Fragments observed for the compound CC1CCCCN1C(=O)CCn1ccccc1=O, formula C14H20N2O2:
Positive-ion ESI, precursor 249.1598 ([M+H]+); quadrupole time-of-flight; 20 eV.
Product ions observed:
154.123;100% <C9H16NO+>
150.056;70% <C8H8NO2+>
96.045;10% <C5H6NO+>
249.161;7% <C14H21N2O2+>
100.112;3% <C6H14N+>
